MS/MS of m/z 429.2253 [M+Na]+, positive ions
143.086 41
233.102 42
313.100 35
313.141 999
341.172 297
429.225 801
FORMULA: C23H34O6
CLASS: Lipids and lipid-like molecules > Prenol lipids > Terpene lactones
SMILES: C=C1C(=O)OC2CC(C)=C(C(C)CCCOC(C)=O)C(OC(=O)CC(C)CC)C12
INSTRUMENT: Orbitrap ID-X
COLLISION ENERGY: stepped or merged NCE 20/30/60
